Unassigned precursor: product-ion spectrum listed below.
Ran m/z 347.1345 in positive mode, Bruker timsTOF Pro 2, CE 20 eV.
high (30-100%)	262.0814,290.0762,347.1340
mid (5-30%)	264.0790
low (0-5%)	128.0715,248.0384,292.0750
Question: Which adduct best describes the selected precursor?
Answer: [M+H]+
Question: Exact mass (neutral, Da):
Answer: 346.1264
Question: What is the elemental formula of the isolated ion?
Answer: C17H20FN4OS+
Question: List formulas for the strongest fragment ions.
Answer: 290.0762 C14H13FN3OS+, 262.0814 C13H13FN3S+
Question: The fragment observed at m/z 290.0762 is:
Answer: C14H13FN3OS+
Question: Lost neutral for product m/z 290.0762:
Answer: C3H7N
Question: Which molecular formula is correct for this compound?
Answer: C17H19FN4OS
Question: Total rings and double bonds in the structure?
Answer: 10
Question: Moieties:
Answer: amide, aniline nitrogen, benzene ring, pyrrolidine, aryl fluoride
Question: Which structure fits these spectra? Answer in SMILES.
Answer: O=C(NC1CC1)C1CCCN1c1nnc(Cc2ccc(F)cc2)s1
Question: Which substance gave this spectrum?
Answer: N-cyclopropyl-1-{5-[(4-fluorophenyl)methyl]-1,3,4-thiadiazol-2-yl}pyrrolidine-2-carboxamide
